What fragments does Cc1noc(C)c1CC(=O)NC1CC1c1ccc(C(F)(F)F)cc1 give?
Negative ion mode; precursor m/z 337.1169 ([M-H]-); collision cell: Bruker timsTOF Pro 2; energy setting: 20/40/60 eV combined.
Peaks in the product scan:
337.118 100
296.091 23
238.049 80
226.049 33
200.069 23
124.041 97
110.062 27
82.031 21
